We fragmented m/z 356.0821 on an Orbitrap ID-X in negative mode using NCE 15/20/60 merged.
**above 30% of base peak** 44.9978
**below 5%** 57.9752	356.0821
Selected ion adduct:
[M+HCOO]-
What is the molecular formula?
C14H17NO5S
Deduced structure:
c1cc(OC2OC(C)C(O)C(O)C2O)ccc1CN=C=S
Annotated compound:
Moringin
